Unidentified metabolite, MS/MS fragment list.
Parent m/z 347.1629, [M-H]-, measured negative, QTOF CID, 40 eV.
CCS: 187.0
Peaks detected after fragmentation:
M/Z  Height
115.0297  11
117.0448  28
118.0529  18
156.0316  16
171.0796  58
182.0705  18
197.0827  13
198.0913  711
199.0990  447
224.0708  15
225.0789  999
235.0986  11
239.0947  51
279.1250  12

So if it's [M-H]-, the molecule itself is 347.1629 + 1.0073 = 348.1702 Da.
Of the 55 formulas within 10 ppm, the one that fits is C19H20N6O (+0.9 ppm, RDBE 13).
So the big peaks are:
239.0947 C13H11N4O-, loss of C6H8N2
225.0789 C12H9N4O-, loss of C7H10N2
199.0990 C11H11N4-, loss of C8H8N2O
Fragmentation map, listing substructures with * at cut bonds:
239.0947 *CC(=O)Nc1cccc(-c2nc(C3CC3)n[nH]2)c1
225.0789 *C(=O)Nc1cccc(-c2nc(C3CC3)n[nH]2)c1
199.0990 *Nc1cccc(-c2nc(C3CC3)n[nH]2)c1
Answer: C19H20N6O, C#CCCC1(CCC(=O)Nc2cccc(-c3nc(C4CC4)n[nH]3)c2)N=N1
